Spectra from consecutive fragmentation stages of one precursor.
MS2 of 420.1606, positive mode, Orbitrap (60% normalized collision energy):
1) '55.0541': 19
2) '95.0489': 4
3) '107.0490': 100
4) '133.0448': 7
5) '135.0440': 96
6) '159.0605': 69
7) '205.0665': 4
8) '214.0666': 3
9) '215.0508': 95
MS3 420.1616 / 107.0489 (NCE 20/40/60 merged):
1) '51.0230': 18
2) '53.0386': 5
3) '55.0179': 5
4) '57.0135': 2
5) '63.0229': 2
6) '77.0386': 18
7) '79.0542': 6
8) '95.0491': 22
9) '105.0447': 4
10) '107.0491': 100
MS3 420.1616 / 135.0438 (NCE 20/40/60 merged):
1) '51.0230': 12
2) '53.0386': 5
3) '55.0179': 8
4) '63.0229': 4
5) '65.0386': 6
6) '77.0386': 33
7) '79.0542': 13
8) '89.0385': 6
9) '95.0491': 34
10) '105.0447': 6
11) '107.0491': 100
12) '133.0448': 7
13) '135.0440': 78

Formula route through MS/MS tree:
C25H23FNO4+, minus C18H16FNO3 gives C7H7O+
C25H23FNO4+, minus C17H16FNO2 gives C8H7O2+
Ion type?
[M+H]+
Elemental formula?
C25H22FNO4
Inferred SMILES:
O=C(O)c1ccc(CN(CC2CC2)C(=O)c2ccc(Oc3ccccc3F)cc2)cc1
